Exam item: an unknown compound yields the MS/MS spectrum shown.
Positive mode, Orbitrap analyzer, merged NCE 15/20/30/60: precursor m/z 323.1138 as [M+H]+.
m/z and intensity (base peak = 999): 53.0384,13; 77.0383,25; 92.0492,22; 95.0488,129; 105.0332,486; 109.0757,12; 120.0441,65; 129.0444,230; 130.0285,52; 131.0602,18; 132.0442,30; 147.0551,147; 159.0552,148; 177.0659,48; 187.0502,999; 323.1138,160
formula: C17H14N4O3
smiles: O=C(Cn1cnc2ccccc2c1=O)NNC(=O)c1ccccc1
